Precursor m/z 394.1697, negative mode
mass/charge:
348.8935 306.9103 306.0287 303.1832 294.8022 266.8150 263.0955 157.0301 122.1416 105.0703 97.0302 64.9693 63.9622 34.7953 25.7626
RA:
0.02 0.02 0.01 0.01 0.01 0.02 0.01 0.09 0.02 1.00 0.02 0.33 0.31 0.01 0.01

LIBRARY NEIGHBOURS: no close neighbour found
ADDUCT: [M+HCOO]-
NEUTRAL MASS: 349.1712
FORMULA: C19H27NO3S
PRECURSOR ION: C20H28NO5S-
SMILES: C(C)(C)(Cc1ccccc1C)NC(=O)C1CC12CCS(=O)(=O)CC2
NAME: N-[2-methyl-1-(2-methylphenyl)propan-2-yl]-6,6-dioxo-6lambda6-thiaspiro[2.5]octane-1-carboxamide
INSTRUMENT: Bruker timsTOF Pro 2
COLLISION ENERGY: 60 eV
CCS: 192.8
